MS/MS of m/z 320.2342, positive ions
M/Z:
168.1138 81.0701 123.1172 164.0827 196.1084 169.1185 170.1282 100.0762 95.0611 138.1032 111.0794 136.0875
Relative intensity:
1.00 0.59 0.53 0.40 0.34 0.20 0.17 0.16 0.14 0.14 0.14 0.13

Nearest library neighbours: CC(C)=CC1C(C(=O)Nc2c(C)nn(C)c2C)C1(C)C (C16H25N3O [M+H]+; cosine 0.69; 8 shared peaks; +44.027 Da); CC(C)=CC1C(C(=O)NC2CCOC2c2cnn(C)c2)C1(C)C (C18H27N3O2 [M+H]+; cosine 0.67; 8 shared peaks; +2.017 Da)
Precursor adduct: [M+H]+
What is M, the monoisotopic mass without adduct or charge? 319.2260
Empirical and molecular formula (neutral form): C18H29N3O2
Any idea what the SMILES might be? COCCn1nc(C)c(NC(=O)C2C(C=C(C)C)C2(C)C)c1C
MS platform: Bruker timsTOF Pro 2
Which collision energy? 40 eV
CCS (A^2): 191.2
